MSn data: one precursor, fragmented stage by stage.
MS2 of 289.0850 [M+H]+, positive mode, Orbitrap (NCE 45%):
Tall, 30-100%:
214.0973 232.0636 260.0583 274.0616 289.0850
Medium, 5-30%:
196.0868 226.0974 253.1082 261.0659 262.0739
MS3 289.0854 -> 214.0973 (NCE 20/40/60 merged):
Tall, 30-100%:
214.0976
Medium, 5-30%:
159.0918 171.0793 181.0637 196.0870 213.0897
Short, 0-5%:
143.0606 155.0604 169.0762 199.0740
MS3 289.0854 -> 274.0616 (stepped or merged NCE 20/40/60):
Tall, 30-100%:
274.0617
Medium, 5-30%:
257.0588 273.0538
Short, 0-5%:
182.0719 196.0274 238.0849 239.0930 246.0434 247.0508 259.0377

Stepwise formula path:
C14H14ClN4O+ -(CH3)-> C13H11ClN4O+
Q: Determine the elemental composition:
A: C14H13ClN4O
Q: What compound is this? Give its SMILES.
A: Cc1ccc2c(c1)C(=O)N(C)c1cnc(Cl)nc1N2C
